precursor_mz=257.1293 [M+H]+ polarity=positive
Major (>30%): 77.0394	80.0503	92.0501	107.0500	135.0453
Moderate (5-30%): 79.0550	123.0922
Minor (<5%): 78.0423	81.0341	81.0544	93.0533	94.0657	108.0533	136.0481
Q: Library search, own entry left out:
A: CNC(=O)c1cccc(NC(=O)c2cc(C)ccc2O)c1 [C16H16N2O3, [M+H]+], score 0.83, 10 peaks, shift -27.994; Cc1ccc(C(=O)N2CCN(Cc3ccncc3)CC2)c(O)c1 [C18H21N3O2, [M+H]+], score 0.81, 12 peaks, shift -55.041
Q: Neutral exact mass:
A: 256.1212
Q: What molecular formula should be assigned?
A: C15H16N2O2
Q: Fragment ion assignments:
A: 92.0501 C6H6N+, 80.0503 C5H6N+, 77.0394 C6H5+
Q: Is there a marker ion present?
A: 77.0394 = phenyl
Q: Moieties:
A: amide; phenol; benzene ring; pyridine
Q: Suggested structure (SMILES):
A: Cc1ccc(O)c(C(=O)N(C)Cc2ccccn2)c1
Q: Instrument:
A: Bruker timsTOF Pro 2
Q: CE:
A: 60 eV
